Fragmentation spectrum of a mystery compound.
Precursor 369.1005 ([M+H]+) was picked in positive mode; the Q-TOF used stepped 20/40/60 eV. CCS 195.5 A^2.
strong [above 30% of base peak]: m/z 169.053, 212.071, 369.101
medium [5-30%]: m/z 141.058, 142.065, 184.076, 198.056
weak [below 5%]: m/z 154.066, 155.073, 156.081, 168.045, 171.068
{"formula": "C20H17ClN2O3", "smiles": "COc1ccc(Cl)cc1NC(=O)c1ccc(OC)c(-c2ccccn2)c1"}
